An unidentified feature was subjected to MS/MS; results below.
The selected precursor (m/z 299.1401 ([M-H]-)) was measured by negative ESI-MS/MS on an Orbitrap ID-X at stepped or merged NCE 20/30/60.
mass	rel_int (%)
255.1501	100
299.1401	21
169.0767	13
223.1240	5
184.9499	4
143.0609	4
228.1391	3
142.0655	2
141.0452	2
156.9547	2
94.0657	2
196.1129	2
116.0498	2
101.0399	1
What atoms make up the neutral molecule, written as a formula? C17H20N2O3
Elucidated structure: COC1CCC(C(=O)O)(n2cc(-c3ccccc3)cn2)CC1
